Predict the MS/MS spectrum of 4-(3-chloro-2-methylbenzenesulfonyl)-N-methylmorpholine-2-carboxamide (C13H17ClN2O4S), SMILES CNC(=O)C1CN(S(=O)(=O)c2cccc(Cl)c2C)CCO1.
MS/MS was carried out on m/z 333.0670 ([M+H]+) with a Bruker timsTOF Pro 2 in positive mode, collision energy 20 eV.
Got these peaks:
333.0679 100
274.0309 46
207.0444 3
188.9786 2
179.0490 3
172.9828 4
127.0869 5
126.0791 5
125.0158 2
116.0948 3
86.0604 20
84.0447 18
CCS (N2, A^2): 168.4
